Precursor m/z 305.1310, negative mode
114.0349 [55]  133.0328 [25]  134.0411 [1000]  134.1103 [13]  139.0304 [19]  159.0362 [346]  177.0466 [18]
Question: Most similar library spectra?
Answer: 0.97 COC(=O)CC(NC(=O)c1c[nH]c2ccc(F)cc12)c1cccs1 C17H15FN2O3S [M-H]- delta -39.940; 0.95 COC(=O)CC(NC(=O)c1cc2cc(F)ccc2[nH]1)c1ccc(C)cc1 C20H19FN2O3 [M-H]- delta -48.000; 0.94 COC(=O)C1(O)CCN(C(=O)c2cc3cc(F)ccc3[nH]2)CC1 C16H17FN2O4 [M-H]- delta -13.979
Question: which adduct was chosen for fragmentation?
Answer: [M-H]-
Question: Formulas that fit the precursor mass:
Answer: C7H21F2N6O3P (+0.6 ppm), C16H19FN2O3 (+1.0 ppm), C19H18N2O2 (+4.7 ppm); 32 CHNOPSFCl formulas within 10 ppm
Question: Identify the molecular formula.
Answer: C16H19FN2O3
Question: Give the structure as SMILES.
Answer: O=C(NC(C)(CC)CC(=O)OC)c1c[nH]c2cc(F)ccc12
Question: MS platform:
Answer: Bruker timsTOF Pro 2
Question: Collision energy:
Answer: 60 eV
Question: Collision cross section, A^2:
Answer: 172.2
